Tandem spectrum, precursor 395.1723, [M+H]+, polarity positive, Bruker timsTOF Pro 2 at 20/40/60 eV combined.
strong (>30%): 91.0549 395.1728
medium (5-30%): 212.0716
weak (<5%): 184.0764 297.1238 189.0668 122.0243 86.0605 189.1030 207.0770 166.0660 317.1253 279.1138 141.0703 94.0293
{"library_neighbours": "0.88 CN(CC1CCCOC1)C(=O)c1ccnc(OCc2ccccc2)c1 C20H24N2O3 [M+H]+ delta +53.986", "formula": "C21H22N4O4", "fragments": "212.0716 C13H10NO2+; 184.0764 C12H10NO+; 91.0549 C7H7+", "diagnostic_ions": "91.0549 = benzyl/tropylium", "smiles": "C(C)c1nnc(C2CC(O)CN2C(=O)c2ccnc(OCc3ccccc3)c2)o1"}
